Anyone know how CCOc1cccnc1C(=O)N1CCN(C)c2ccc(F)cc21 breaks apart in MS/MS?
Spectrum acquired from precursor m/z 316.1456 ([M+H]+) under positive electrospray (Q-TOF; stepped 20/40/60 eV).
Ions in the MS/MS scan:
77.0392 4
78.0347 15
94.0294 2
94.0659 7
104.0502 18
122.0610 81
132.0458 4
150.0560 100
165.0832 5
166.0913 6
168.0663 5
316.1458 22
CCS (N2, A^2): 165.4
